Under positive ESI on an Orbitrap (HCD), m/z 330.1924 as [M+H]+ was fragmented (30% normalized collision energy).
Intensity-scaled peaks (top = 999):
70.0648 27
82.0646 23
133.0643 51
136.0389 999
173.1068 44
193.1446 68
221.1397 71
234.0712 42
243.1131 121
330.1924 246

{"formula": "C17H23N5O2", "smiles": "CCCn1cnnc1C1CCN(C(=O)c2ccc(OC)nc2)CC1", "name": "2-METHOXY-5-[4-(4-PROPYL-4H-1,2,4-TRIAZOL-3-YL)PIPERIDINE-1-CARBONYL]PYRIDINE"}
